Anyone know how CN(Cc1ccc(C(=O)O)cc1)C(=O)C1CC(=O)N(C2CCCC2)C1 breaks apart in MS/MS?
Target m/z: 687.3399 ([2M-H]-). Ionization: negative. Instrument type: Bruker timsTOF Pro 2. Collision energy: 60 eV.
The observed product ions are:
{"peaks": [[110.0246, 7, "C5H4NO2-"], [112.0410, 25, "C5H6NO2-"], [146.0612, 7, "C9H8NO-"], [178.0882, 35, "C10H12NO2-"], [209.1293, 100, "C11H17N2O2-"], [231.1140, 5, "C13H15N2O2-"], [299.1669, 7], [299.1761, 55, "C18H23N2O2-"], [343.1682, 100, "C19H23N2O4-"]]}
Ion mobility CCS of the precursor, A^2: 261.3
